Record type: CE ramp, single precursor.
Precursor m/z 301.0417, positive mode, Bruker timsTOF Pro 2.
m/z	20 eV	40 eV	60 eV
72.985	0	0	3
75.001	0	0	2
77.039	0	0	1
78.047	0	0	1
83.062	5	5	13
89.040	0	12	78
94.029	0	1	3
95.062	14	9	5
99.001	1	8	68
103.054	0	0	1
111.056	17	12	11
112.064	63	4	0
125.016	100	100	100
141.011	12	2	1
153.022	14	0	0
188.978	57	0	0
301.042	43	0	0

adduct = [M+H]+
fragments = 188.978 C7H6ClO2S+; 112.064 C5H8N2O+; 111.056 C5H7N2O+; 95.062 C5H7N2+; 89.040 C7H5+; 83.062 C4H7N2+
formula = C12H13ClN2O3S
smiles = Cc1cccc(Cl)c1S(=O)(=O)NCCc1cnoc1
